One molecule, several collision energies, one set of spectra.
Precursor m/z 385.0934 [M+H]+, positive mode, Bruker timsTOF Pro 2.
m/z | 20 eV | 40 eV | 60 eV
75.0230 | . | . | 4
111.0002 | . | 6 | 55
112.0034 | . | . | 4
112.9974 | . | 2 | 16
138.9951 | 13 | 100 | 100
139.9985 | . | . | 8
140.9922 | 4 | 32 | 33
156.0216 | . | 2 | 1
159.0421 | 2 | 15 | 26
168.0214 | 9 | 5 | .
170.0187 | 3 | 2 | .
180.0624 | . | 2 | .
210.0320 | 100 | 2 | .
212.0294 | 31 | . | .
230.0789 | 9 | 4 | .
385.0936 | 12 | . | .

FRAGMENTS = 210.0320 C10H9ClNO2+, 159.0421 C8H6F3+
FORMULA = C18H16ClF3N2O2
SMILES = O=C(CCNC(=O)c1ccc(Cl)cc1)NCc1cccc(C(F)(F)F)c1
